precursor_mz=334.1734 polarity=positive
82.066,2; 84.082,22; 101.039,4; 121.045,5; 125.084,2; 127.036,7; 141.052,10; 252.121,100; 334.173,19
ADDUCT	[M+H]+
FORMULA	C18H21F2N3O
FRAGMENTS	252.121 C14H16F2NO+; 141.052 C8H7F2+; 127.036 C7H5F2+; 121.045 C8H6F+; 84.082 C5H10N+
SMILES	c1(C)nccn1CC1CCCN1C(=O)CCc1cc(F)ccc1F
NAME	3-(2,5-difluorophenyl)-1-{2-[(2-methyl-1H-imidazol-1-yl)methyl]pyrrolidin-1-yl}propan-1-one
INSTRUMENT	Bruker timsTOF Pro 2
COLLISION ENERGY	stepped 20/40/60 eV
CCS	168.1
